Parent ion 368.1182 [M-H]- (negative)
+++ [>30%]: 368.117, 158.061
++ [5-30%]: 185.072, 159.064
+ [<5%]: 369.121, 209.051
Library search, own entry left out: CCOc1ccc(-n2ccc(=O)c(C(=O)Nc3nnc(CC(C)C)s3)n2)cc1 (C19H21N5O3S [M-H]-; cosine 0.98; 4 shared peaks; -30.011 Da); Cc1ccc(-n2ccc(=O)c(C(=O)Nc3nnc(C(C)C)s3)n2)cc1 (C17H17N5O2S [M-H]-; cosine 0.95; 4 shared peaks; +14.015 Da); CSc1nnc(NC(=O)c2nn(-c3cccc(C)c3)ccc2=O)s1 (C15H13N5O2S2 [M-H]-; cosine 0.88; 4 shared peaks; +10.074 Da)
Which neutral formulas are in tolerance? C16H21FN3O4P (+0.3 ppm), C18H19N5O2S (-1.3 ppm), C9H22ClF2N5O6 (+7.6 ppm), C15H22F3NO4S (+9.0 ppm); 90 CHNOPSFCl formulas within 10 ppm
Elemental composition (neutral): C18H19N5O2S
Composition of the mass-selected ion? C18H18N5O2S-
Main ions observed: 185.072 C11H9N2O-
Enter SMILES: Cc1ccc(-n2ccc(=O)c(C(=O)Nc3nnc(CC(C)C)s3)n2)cc1
MS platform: Bruker timsTOF Pro 2
CE: 20 eV
CCS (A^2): 285.5
